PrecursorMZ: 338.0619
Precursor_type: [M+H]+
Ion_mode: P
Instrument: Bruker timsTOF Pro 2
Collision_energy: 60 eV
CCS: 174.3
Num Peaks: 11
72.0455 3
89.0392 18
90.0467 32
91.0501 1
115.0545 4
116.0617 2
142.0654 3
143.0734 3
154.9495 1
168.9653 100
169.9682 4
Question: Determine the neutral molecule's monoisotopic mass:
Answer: 337.0538
Question: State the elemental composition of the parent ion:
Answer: C13H17BrN5O+
Question: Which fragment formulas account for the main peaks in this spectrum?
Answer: 168.9653 C7H6Br+; 90.0467 C7H6+; 89.0392 C7H5+; 72.0455 C3H6NO+
Question: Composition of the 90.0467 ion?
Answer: C7H6+
Question: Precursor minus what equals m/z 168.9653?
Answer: C6H11N5O
Question: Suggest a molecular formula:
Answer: C13H16BrN5O
Question: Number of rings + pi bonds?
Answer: 8
Question: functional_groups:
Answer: urea, benzene ring, aryl bromide
Question: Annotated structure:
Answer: CN(C)C(=O)NCc1cn(Cc2ccc(Br)cc2)nn1
